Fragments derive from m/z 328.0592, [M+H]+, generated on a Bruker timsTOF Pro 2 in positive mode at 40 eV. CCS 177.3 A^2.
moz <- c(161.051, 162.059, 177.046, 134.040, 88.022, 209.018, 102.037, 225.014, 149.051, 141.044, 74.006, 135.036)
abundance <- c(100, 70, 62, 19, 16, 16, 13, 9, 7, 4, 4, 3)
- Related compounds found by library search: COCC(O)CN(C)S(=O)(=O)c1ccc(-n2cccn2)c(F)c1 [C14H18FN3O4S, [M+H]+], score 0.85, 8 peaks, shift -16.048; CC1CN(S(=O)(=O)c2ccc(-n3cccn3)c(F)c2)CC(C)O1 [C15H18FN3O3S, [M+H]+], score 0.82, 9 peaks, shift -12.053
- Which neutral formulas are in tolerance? C13H14FN3O2S2 (+2.4 ppm), C10H7F2N7O4 (-2.6 ppm), C12H10F5NO4 (-3.3 ppm), C13H6F5N5 (-7.4 ppm); 87 CHNOPSFCl formulas within 10 ppm
- What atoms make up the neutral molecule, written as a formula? C13H14FN3O2S2
- MS2 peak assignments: 209.018 C9H6FN2OS+, 161.051 C9H6FN2+, 88.022 C3H6NS+
- Resolved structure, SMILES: O=S(=O)(c1ccc(-n2cccn2)c(F)c1)N1CCSCC1
